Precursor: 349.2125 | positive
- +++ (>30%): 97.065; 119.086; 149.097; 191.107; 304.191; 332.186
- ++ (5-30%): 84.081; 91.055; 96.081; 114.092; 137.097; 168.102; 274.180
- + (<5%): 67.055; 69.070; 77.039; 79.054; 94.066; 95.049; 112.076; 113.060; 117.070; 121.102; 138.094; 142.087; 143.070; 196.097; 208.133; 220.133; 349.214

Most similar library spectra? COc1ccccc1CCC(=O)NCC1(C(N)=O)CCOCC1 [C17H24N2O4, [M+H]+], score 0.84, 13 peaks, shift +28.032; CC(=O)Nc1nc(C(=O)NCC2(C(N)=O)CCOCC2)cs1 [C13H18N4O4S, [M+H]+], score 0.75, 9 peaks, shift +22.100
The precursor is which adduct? [M+H]+
Which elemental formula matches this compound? C19H28N2O4
Top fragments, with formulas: 332.186 C19H26NO4+, 304.191 C18H26NO3+, 149.097 C10H13O+
Substructure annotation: amide, benzene ring
Structural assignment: c1(OCCC(=O)NCC2(C(N)=O)CCOCC2)cc(C)cc(C)c1C
Putative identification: 4-{[3-(2,3,5-trimethylphenoxy)propanamido]methyl}oxane-4-carboxamide
Which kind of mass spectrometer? Bruker timsTOF Pro 2
Collision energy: 20/40/60 eV combined
Collision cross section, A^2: 186.4
